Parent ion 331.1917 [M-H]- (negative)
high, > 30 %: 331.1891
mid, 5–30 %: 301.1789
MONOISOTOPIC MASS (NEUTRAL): 332.1988
Molecular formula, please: C20H28O4
Predicted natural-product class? Terpenoids > Diterpenoids > Colensane and Clerodane diterpenoids
Functional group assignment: carboxylic acid; alcohol; furan
Which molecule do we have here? Hautriwaic acid
Give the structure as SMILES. CC1CCC2(CO)C(C(=O)O)=CCCC2C1(C)CCc1ccoc1
Usual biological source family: Asteraceae
MS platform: Orbitrap ID-X
Collision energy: 20% (normalized)
